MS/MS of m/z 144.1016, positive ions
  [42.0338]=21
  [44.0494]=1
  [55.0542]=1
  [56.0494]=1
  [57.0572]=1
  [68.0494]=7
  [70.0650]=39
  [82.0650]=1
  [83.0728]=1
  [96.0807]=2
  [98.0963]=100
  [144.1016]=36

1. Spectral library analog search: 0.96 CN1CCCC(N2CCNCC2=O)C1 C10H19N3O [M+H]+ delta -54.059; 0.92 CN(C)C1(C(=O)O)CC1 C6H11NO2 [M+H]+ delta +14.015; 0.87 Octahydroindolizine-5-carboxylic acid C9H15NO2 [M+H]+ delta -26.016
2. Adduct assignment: [M+H]+
3. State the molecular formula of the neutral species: C7H13NO2
4. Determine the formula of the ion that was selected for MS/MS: C7H14NO2+
5. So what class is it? Organic acids and derivatives > Carboxylic acids and derivatives
6. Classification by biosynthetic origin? Alkaloids; Ornithine alkaloids
7. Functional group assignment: carboxylic acid; tertiary amine; piperidine
8. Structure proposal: CN1CCCCC1C(=O)O
9. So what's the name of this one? 1-Methylpiperidine-2-carboxylic acid
10. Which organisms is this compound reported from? Erythrochiton brasiliensis
11. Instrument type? Orbitrap ID-X, MSn scans merged into one pseudo-MS2
12. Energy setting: merged NCE 20/30/40/60
